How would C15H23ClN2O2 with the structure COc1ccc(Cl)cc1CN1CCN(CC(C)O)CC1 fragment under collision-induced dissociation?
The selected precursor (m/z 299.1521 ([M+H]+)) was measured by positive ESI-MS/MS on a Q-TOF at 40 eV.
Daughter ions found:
Major: [125.0159 [C7H6Cl+] / 155.0264 [C8H8ClO+]]
Moderate: [89.0396 [C7H5+] / 91.0552 [C7H7+] / 127.0319 [C7H8Cl+]]
Minor: [99.0007 [C5H4Cl+] / 99.0926 [C5H11N2+] / 153.0221]
CCS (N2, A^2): 171.5
